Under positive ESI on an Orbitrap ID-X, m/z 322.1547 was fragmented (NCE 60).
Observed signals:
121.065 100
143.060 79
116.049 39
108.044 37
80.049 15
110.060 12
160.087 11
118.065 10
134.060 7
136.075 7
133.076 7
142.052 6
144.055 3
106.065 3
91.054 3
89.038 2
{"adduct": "[M+H]+", "formula": "C19H19N3O2", "smiles": "COc1ccc(CCC(=O)NN=Cc2c[nH]c3ccccc23)cc1"}
